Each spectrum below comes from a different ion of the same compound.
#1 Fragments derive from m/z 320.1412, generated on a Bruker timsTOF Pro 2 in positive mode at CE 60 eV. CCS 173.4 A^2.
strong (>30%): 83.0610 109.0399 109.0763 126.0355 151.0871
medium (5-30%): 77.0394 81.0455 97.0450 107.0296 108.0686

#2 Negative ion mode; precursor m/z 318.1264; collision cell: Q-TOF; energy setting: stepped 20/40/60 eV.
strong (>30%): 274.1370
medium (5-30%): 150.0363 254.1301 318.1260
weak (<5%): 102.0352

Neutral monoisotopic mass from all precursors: 319.1339 from 320.1412 as [M+H]+, 319.1337 from 318.1264 as [M-H]-.
1. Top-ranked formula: C16H18FN3O3
2. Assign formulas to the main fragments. from the [M+H]+ precursor, 151.0871 C8H11N2O+, 109.0763 C6H9N2+, 109.0399 C5H5N2O+, 107.0296 C7H4F+, 83.0610 C4H7N2+
3. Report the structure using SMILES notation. CC(C)c1cc(C(=O)Nc2ccc(CC(=O)O)c(F)c2)n(C)n1
